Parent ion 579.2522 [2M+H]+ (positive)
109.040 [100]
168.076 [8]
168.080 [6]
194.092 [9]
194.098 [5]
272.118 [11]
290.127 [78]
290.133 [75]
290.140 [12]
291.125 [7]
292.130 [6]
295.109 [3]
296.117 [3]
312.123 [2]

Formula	C15H16FN3O2
Fragments	194.092 C9H12N3O2+; 168.076 C7H10N3O2+; 109.040 C5H5N2O+
Smiles	Cn1cc(C(=O)N2CC(O)CC2c2ccc(F)cc2)cn1
Instrument	Bruker timsTOF Pro 2
Collision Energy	40 eV
Ccs	228.8
